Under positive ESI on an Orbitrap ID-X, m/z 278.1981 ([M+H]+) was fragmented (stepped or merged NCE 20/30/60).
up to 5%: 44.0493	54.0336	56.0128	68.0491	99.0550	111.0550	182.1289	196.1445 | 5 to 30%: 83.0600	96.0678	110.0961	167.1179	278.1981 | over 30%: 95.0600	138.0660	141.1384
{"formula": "C14H23N5O", "smiles": "CN1CC2CCCN(C(=O)NCc3cncn3C)C2C1"}
